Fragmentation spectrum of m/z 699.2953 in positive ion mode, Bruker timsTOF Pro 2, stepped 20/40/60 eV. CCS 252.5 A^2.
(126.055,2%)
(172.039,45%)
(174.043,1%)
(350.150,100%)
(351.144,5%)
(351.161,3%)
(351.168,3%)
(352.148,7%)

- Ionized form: [2M+H]+
- Formula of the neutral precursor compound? C20H19N3O3
- What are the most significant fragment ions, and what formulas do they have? 350.150 C20H20N3O3+; 172.039 C10H6NO2+
- Detected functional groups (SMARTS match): amide; benzene ring; pyridine; pyrrolidine
- Assigned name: 8-{3-[(pyridin-4-yl)methoxy]pyrrolidine-1-carbonyl}quinolin-2-ol
- Molecular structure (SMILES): c12cccc(C(=O)N3CCC(OCc4ccncc4)C3)c1nc(O)cc2
